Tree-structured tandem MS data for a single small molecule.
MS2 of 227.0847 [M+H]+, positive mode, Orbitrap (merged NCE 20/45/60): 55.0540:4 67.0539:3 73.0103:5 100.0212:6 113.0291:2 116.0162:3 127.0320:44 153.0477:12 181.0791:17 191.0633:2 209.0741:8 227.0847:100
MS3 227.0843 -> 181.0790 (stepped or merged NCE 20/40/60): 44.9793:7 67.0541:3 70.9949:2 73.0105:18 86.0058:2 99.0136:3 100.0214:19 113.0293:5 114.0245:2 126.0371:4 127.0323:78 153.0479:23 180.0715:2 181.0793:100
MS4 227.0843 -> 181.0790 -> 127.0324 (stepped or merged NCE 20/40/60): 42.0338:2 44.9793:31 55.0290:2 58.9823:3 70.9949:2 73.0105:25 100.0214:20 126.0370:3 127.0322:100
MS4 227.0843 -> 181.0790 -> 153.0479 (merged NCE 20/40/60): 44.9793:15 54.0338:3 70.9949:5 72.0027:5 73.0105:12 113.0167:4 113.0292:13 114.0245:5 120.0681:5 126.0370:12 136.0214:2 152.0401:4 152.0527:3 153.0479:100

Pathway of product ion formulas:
C10H15N2O2S+ -(CH2O2)-> C9H13N2S+ -(C4H6)-> C5H7N2S+
C10H15N2O2S+ -(CH2O2)-> C9H13N2S+ -(C2H4)-> C7H9N2S+
Formula: C10H14N2O2S
Smiles: Cc1csc(N2CCC(C(=O)O)CC2)n1
